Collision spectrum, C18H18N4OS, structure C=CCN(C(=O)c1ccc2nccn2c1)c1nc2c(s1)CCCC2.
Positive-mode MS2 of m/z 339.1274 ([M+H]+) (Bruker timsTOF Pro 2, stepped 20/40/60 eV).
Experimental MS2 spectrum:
92.0369  3
117.0452  10 C7H5N2+
118.0531  100 C7H6N2+
140.0533  3 C7H10NS+
145.0403  3 C8H5N2O+
160.0515  3 C8H6N3O+
187.0617  3
204.0231  6
205.0799  3 C11H13N2S+
265.1089  4
270.0573  6 C13H10N4OS+
272.0848  3
297.0808  10 C15H13N4OS+
298.0884  30 C15H14N4OS+
339.1281  78 C18H19N4OS+
